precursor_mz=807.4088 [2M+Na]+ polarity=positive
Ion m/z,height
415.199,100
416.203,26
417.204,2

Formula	C24H28N2O3
Fragments	415.199 C24H28N2NaO3+
Instrument	Bruker timsTOF Pro 2
Collision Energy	60 eV
Ccs	280.0
